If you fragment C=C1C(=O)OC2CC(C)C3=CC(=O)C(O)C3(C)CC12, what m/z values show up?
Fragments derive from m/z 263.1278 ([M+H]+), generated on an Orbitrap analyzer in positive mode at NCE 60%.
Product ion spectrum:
43.018:100 91.054:10 105.070:10 117.070:10 128.062:12 129.070:18 131.049:10 145.065:41 146.072:14 173.060:41 174.067:29 176.047:11 190.062:31 191.070:48 218.057:19 233.081:22
